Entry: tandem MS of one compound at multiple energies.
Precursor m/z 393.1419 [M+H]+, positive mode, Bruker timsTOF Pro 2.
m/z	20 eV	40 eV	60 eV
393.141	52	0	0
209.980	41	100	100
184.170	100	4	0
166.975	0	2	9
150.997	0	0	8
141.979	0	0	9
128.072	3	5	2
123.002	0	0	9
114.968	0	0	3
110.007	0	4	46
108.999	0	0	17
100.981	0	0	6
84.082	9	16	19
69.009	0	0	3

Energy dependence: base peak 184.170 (C11H22NO+) at low CE -> 209.980 (C7H4N3OS2+) at high CE.
Assign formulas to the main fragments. 209.980 C7H4N3OS2+; 184.170 C11H22NO+; 84.082 C5H10N+. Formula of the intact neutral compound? C18H24N4O2S2. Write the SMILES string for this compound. O=C(Nc1nnc(-c2ccsc2)s1)N1CCC(OCC2CCCC2)CC1.
